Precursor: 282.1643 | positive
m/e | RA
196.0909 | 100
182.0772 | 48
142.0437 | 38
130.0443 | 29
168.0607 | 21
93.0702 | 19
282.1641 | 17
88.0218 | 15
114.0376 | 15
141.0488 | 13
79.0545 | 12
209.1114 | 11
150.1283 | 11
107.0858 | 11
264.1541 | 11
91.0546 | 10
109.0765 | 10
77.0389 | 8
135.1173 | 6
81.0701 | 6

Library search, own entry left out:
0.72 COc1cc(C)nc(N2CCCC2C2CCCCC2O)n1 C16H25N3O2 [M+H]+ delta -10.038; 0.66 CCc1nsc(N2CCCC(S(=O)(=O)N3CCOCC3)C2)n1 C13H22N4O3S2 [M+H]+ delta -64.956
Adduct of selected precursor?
[M+H]+
Neutral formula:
C14H23N3OS
Elucidated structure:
C1(C2CCCC2O)CCCCN1c1nc(CC)ns1
Instrument:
Bruker timsTOF Pro 2
Collision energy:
40 eV
Collision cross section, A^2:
163.3
